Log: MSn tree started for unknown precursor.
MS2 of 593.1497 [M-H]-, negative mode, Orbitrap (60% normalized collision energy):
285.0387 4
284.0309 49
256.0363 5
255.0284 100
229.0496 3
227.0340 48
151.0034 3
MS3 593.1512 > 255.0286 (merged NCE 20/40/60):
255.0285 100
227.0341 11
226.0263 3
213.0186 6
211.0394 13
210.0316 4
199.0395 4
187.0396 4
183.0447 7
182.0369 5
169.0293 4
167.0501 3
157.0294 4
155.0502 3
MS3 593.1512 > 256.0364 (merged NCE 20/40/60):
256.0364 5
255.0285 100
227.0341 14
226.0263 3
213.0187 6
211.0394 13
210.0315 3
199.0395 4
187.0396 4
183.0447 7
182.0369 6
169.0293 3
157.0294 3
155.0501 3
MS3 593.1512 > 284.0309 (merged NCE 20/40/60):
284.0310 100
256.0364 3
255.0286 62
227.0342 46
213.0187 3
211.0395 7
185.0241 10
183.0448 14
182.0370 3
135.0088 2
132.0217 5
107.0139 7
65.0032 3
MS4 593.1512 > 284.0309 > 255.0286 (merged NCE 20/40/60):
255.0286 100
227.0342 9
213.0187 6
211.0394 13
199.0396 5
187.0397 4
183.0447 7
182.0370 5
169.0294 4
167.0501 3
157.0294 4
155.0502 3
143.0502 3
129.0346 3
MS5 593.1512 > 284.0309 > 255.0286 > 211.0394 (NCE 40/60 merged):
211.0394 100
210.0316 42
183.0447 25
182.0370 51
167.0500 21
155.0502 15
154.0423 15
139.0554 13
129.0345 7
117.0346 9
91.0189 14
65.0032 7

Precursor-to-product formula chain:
C27H29O15- -(C13H22O10)-> C14H7O5-
C27H29O15- -(C13H21O10)-> C14H8O5-
C27H29O15- -(C12H21O9)-> C15H8O6- -(CHO)-> C14H7O5- -(CO2)-> C13H7O3-
formula	C27H30O15
np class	Shikimates and Phenylpropanoids > Flavonoids > Flavonols
smiles	CC1OC(OC2C(Oc3cc(O)c4c(=O)c(O)c(-c5ccc(O)cc5)oc4c3)OC(CO)C(O)C2O)C(O)C(O)C1O
name	kaempferol-7-O-hexosyl(1-2)deoxyhexoside
